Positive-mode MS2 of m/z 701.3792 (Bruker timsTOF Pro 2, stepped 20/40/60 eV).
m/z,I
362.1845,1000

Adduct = [2M+Na]+
Formula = C20H25N3O2
